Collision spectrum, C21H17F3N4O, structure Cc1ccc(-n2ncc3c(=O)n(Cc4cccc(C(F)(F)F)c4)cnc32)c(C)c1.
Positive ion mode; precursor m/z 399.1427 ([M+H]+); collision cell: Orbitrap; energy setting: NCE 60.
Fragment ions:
109.045 (I=7) [C7H6F+] | 159.041 (I=100) [C8H6F3+] | 197.107 (I=4) | 214.097 (I=14)
